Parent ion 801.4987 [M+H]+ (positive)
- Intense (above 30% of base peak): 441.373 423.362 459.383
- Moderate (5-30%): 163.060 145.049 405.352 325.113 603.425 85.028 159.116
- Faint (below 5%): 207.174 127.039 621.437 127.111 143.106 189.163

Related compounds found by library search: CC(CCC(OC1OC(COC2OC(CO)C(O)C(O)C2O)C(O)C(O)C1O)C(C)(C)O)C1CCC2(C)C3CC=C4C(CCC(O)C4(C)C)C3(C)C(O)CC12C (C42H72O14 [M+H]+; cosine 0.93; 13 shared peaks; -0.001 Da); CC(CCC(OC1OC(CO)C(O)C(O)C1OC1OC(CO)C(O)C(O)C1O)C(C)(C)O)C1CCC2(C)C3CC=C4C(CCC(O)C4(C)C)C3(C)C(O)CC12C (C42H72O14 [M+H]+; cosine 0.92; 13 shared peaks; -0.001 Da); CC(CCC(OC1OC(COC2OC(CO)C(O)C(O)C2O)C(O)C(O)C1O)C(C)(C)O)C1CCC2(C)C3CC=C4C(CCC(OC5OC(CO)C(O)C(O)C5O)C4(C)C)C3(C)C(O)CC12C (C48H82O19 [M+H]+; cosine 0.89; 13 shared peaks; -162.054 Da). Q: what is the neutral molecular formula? C42H72O14. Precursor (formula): C42H73O14+. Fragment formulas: 459.383 C30H51O3+, 441.373 C30H49O2+, 423.362 C30H47O+, 163.060 C6H11O5+, 145.049 C6H9O4+. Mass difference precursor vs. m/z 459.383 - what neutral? C12H22O11. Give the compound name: Mogroside II-A2. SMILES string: CC(CCC(O)C(C)(C)O)C1CCC2(C)C3CC=C4C(CCC(OC5OC(COC6OC(CO)C(O)C(O)C6O)C(O)C(O)C5O)C4(C)C)C3(C)C(O)CC12C. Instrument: Orbitrap ID-X. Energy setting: 15% (normalized).
